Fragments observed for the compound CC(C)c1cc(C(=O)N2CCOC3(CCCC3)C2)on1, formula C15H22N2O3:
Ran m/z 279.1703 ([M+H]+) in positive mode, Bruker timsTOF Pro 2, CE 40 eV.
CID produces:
68.0132	26	C3H2NO+
70.0289	4	C3H4NO+
72.0448	13	C3H6NO+
77.0387	8	C6H5+
79.0543	53	C6H7+
81.0700	100	C6H9+
110.0602	8	C6H8NO+
110.0968	5	C7H12N+
138.0553	19	C7H8NO2+
139.0514	35	C6H7N2O2+
181.0977	10	C9H13N2O2+
182.0816	13	C9H12NO3+
CCS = 169.0
